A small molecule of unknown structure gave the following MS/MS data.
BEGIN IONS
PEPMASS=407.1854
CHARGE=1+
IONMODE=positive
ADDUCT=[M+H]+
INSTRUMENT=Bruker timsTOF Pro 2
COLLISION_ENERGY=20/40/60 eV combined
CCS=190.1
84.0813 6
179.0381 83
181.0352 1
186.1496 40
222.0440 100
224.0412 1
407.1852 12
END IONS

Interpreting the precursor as [M+H]+ gives M = 407.1854 - 1.0073, i.e. 406.1781 Da.
Taking C20H27ClN4O3 from the 133 candidates at 10 ppm (+2.4 ppm error, RDBE 9).
What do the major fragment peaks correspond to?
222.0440 C10H9ClN3O+, loss of C10H19NO2
186.1496 C10H20NO2+, loss of C10H8ClN3O
179.0381 C9H8ClN2+, loss of C11H20N2O3
84.0813 C5H10N+, loss of C15H18ClN3O3; tetrahydropyridinium (piperidine type)
Our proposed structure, Cn1c(CNC(=O)N2CCC(OCC3CCOC3)CC2)nc2cccc(Cl)c21, matches the formula C20H27ClN4O3.
Other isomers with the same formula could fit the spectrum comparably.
